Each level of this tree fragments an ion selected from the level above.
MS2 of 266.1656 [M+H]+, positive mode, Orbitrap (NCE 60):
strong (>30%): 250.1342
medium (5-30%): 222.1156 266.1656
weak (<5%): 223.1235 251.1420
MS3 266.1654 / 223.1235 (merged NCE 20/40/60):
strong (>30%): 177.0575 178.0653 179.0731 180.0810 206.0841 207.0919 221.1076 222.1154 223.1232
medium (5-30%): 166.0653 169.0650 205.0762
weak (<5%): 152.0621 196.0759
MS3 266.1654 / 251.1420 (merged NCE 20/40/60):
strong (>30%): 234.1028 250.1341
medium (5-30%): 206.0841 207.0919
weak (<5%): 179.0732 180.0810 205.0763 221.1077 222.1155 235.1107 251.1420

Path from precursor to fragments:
C17H20N3+, minus C2H5N gives C15H15N2+
C17H20N3+, minus CH3 gives C16H17N3+
FORMULA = C17H19N3
SMILES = CN(C)c1ccc2cc3ccc(N(C)C)cc3nc2c1
NAME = Acridine orange
